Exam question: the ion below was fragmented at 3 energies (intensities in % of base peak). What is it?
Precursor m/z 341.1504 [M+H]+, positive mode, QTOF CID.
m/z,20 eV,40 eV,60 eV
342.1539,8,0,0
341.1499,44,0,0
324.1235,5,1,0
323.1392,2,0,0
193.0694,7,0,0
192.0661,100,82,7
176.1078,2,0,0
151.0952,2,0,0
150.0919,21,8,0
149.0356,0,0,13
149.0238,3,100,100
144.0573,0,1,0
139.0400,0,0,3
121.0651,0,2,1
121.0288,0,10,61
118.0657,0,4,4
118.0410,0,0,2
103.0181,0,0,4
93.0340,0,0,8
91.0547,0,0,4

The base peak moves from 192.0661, C10H10NO3+, at the lowest energy to 149.0238, C8H5O3+, at the highest.
Fragment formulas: 192.0661 C10H10NO3+; 150.0919 C9H12NO+; 149.0238 C8H5O3+; 121.0288 C7H5O2+
Molecular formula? C19H20N2O4
Identify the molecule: 4-[2-(2-methoxyphenyl)piperazine-1-carbonyl]benzoic acid
Tentative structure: C1(c2ccccc2OC)CNCCN1C(=O)c1ccc(C(=O)O)cc1
